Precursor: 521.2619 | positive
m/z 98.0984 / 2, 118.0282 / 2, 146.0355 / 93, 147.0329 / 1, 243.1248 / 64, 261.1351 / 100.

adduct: [2M+H]+
neutral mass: 260.1273
formula: C13H16N4O2
precursor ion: C26H33N8O4+
smiles: CCC1(O)CCN(C(=O)c2ccc3[nH]nnc3c2)C1
instrument: Bruker timsTOF Pro 2
collision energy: 40 eV
ccs: 228.3
